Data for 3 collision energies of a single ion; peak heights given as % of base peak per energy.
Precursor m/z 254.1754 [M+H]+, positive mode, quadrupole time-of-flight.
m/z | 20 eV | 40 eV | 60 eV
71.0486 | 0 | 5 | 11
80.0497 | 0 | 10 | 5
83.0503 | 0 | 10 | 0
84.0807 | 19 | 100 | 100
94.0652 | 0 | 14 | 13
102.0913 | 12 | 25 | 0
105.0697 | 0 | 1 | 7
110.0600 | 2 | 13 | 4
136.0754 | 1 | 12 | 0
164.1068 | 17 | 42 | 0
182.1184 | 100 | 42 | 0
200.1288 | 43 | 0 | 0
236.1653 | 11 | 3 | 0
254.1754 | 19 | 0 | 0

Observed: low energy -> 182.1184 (C10H16NO2+) base peak; high energy -> 84.0807 (C5H10N+) base peak.
FORMULA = C14H23NO3
SMILES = O=C(N1CCCC(OCC2CC2)C1)C1(O)CCC1
NAME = 1-[3-(cyclopropylmethoxy)piperidine-1-carbonyl]cyclobutan-1-ol
